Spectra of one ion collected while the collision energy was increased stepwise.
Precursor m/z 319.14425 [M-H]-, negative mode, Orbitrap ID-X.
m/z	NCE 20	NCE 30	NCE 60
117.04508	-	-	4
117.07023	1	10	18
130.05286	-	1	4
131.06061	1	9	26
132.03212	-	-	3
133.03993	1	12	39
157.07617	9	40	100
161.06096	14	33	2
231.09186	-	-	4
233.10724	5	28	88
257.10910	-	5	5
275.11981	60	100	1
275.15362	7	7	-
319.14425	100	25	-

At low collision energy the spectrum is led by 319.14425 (C20H19N2O2-); at high energy, 157.07617 (C10H9N2-) takes over.
Predicted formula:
C20H20N2O2
Which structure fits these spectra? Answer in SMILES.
Cc1ccc(C2Nc3ccccc3NC3=C2C(=O)OC(C)C3)cc1
Structure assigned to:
3-methyl-11-(4-methylphenyl)-4,5,10,11-tetrahydropyrano[4,3-b][1,5]benzodiazepin-1(3H)-one
